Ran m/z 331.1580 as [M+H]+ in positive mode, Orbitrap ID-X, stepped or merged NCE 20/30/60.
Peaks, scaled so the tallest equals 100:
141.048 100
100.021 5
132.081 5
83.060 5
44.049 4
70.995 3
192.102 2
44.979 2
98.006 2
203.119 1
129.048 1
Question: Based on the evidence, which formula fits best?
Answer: C17H22N4OS
Question: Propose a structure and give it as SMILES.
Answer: c1ccc2c(c1)CC(C(=O)NC)N(Cc1cnc(N(C)C)s1)C2
